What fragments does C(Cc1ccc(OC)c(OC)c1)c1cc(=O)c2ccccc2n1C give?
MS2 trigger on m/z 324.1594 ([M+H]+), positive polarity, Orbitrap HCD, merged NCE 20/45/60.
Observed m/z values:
strong (>30%): 151.075 324.159
medium (5-30%): 107.049 149.060 173.083
weak (<5%): 108.057 121.065 166.086
